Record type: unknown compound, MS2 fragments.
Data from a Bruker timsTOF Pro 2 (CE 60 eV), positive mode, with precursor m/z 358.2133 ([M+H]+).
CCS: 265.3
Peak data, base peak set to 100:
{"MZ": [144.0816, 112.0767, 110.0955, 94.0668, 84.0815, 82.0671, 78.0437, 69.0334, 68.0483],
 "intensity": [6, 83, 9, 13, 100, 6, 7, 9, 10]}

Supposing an [M+H]+ ion, M works out to 358.2133 - 1.0073 = 357.2060 Da.
Formula: C20H27N3O3, +2.2 ppm, RDBE 9 (one of 41 candidates at 10 ppm).
Identify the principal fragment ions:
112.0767 C6H10NO+, loss of C14H18N2O2
94.0668 C6H8N+, loss of C14H20N2O3
84.0815 C5H10N+, loss of C15H18N2O3; tetrahydropyridinium (piperidine type)
69.0334 C4H5O+, loss of C16H23N3O2
68.0483 C4H6N+, loss of C16H22N2O3
Assigned: 1-[2-(cyclobutylformamido)propanoyl]-N-phenylpiperidine-4-carboxamide / C20H27N3O3 / CC(NC(=O)C1CCC1)C(=O)N1CCC(C(=O)Nc2ccccc2)CC1
